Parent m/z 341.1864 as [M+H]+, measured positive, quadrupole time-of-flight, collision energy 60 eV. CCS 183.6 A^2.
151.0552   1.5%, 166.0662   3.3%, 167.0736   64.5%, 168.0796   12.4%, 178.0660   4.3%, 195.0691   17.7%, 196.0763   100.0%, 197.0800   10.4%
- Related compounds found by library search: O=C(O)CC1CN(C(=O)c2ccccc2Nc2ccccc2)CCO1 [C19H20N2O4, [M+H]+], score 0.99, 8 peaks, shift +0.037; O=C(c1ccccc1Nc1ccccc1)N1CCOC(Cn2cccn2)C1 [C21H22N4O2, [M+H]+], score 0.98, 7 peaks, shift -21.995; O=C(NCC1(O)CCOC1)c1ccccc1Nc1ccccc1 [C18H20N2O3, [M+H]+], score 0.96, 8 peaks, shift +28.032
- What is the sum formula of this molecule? C20H24N2O3
- What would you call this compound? N-{[3-(2-hydroxyethyl)oxolan-3-yl]methyl}-2-(phenylamino)benzamide
- In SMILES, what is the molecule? O=C(NCC1(CCO)CCOC1)c1ccccc1Nc1ccccc1
